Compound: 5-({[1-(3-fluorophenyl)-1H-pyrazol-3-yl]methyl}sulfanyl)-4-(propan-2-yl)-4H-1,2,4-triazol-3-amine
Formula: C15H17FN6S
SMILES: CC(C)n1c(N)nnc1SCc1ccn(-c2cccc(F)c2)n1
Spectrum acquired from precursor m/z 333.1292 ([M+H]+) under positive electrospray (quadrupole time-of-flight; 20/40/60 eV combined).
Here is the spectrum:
175.0673	100	C10H8FN2+
333.1298	28	C15H18FN6S+
135.0483	12
148.0566	10
134.0405	10
95.0297	7	C6H4F+
291.0825	6	C12H12FN6S+
128.0500	2	C9H6N+
